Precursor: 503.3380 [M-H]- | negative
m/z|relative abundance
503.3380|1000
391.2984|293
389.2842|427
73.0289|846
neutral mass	504.3451
formula	C30H48O6
name	Terminolic acid
smiles	CC1(C)CCC2(C(=O)O)CCC3(C)C(=CCC4C5(C)CC(O)C(O)C(C)(CO)C5C(O)CC43C)C2C1
reported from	Centella asiatica, Siphoneugena densiflora and 4 more
instrument	Orbitrap ID-X
collision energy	NCE 75%
